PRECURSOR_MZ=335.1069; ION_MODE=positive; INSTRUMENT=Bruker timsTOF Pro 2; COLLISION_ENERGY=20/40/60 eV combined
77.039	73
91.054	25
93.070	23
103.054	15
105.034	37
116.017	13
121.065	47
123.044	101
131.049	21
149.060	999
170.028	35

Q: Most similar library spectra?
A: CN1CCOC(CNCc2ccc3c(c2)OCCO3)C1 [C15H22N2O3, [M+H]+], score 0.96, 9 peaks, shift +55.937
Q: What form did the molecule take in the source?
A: [M+H]+
Q: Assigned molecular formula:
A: C16H18N2O4S
Q: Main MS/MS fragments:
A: 149.060 C9H9O2+; 123.044 C7H7O2+; 121.065 C8H9O+; 105.034 C7H5O+; 77.039 C6H5+
Q: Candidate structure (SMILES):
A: Cc1csc(=O)n1CCC(=O)NCc1ccc2c(c1)OCCO2
